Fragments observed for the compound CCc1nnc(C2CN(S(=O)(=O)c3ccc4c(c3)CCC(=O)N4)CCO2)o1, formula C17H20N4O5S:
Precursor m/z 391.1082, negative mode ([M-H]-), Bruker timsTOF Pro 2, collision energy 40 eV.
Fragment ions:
MZ, rel_int [%], label
391.110, 30.7, C17H19N4O5S-
320.071, 11.5, C14H14N3O4S-
237.034, 4.5, C10H9N2O3S-
210.024, 19.7, C9H8NO3S-
209.015, 17.6, 
161.049, 67.2, 
159.069, 8.4, 
145.053, 100.0, 
